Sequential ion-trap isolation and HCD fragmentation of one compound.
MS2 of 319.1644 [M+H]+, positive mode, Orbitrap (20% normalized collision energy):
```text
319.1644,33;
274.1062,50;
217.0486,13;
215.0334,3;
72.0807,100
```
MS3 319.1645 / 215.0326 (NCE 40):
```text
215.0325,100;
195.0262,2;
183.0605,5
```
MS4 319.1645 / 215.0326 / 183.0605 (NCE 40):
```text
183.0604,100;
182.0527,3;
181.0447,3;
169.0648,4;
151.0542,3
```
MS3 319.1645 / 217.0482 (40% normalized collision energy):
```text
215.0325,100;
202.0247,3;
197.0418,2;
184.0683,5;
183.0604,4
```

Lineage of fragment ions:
C18H24FN2S+, minus C5H16N2 gives C13H8FS+, minus S gives C13H8F+
C18H24FN2S+, minus C5H14N2 gives C13H10FS+
1. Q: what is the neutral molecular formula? C18H23FN2S
2. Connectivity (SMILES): CN(C)CCN(C)Cc1ccccc1Sc1ccccc1F
